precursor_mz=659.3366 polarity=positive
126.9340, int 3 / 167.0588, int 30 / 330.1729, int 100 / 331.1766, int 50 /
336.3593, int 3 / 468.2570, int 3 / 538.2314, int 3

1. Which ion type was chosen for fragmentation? [2M+H]+
2. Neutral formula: C17H20FN5O
3. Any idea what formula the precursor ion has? C34H41F2N10O2+
4. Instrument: Bruker timsTOF Pro 2
5. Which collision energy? stepped 20/40/60 eV
6. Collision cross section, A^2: 244.9
